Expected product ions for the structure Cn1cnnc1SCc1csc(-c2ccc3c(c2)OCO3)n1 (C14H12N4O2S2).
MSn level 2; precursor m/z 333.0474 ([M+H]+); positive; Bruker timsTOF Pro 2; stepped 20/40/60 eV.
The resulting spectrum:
mz = { 333.048, 220.024, 218.028, 188.017, 148.040, 133.011, 70.995 };
height = { 0.10, 0.06, 1.00, 0.02, 0.29, 0.02, 0.14 };
